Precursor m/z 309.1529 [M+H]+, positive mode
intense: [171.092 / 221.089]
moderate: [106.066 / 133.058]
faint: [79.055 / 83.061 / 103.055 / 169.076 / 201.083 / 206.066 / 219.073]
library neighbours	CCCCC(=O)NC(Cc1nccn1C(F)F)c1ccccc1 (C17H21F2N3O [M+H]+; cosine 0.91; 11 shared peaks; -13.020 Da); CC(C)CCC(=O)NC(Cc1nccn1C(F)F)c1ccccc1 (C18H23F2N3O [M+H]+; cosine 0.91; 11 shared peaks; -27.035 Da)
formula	C15H18F2N4O
fragments	221.089 C12H11F2N2+; 171.092 C11H11N2+; 133.058 C5H7F2N2+
rdbe	8
name	1-{2-[1-(difluoromethyl)-1H-imidazol-2-yl]-1-phenylethyl}-3-ethylurea
smiles	CCNC(=O)NC(Cc1nccn1C(F)F)c1ccccc1
instrument	Bruker timsTOF Pro 2
collision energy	40 eV
ccs	169.8
